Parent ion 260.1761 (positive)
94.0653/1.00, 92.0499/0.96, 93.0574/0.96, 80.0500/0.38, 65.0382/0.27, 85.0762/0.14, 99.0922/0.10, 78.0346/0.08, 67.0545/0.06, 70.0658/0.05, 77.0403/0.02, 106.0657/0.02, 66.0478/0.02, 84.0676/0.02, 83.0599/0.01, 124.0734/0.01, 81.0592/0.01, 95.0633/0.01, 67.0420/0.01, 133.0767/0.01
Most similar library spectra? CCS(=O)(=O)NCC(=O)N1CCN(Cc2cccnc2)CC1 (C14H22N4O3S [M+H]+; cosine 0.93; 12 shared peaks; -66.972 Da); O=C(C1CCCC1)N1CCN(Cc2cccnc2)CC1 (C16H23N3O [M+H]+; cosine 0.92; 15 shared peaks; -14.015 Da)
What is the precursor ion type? [M+H]+
Best-fit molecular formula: C15H21N3O
Main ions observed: 94.0653 C6H8N+; 93.0574 C6H7N+; 92.0499 C6H6N+
Report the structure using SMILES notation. N1(C(=O)C2CCC2)CCN(Cc2cccnc2)CC1
Instrument: Bruker timsTOF Pro 2
Which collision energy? 60 eV
CCS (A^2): 167.5
